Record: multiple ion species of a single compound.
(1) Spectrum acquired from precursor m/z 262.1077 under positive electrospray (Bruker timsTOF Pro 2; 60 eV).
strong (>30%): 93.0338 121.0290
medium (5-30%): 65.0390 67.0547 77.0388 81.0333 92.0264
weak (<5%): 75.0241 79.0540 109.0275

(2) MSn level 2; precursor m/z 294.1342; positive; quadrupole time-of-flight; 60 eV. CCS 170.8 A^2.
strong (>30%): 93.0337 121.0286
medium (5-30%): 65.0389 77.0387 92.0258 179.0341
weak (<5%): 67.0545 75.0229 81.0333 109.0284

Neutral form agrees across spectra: 293.1266 from 262.1077 as [M+H-CH3OH]+, 293.1269 from 294.1342 as [M+H]+.
FORMULA	C15H19NO5
FRAGMENTS	from the [M+H-CH3OH]+ precursor, 121.0290 C7H5O2+, 93.0338 C6H5O+, 92.0264 C6H4O+, 77.0388 C6H5+, 65.0390 C5H5+
SMILES	O(C)C1CCCC1NC(=O)c1ccc(OCC(=O)O)cc1
